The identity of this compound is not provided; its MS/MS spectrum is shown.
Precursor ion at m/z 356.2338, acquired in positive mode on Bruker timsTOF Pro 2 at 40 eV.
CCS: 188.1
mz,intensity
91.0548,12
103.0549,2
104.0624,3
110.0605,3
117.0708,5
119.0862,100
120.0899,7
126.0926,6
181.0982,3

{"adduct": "[M+H]+", "formula": "C21H29N3O2", "smiles": "CCc1ccc(CN(C(=O)NCc2c(CC)noc2CC)C2CC2)cc1"}
